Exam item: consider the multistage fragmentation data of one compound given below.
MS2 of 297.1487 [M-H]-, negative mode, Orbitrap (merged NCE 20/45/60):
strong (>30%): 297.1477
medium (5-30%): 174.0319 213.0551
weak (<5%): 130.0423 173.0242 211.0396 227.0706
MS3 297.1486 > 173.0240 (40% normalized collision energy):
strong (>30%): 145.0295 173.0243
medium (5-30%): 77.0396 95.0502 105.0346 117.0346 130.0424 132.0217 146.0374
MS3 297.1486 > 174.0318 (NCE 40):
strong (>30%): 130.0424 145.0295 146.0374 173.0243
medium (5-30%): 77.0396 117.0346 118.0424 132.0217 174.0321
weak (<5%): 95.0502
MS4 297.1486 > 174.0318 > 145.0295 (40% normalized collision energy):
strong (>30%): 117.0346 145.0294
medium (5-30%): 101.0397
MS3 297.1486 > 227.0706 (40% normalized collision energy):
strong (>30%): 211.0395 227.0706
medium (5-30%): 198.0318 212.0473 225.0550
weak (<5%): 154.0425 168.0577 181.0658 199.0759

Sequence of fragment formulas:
C19H21O3- -(C9H16)-> C10H5O3-
C19H21O3- -(C9H15)-> C10H6O3- -(CHO)-> C9H5O2-
C19H21O3- -(C5H10)-> C14H11O3-
Formula	C19H22O3
Class	Prenol lipids / Terpene lactones
Name	Ostruthin
Smiles	CC(C)=CCCC(C)=CCc1cc2ccc(=O)oc2cc1O
Reported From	Peucedanum ostruthium, Philotheca tomentella, Pamburus missionis, Luvunga scandens, among others
